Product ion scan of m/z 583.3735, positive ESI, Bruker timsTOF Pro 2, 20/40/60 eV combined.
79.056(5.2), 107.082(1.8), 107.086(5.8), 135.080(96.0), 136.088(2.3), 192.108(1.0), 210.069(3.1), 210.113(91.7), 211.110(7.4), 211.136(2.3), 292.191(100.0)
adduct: [2M+H]+
neutral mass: 291.1834
formula: C17H25NO3
rdbe: 6
smiles: O=C(CNC(=O)C1C2C3CCC(C3)C12)OC1CCCCC1
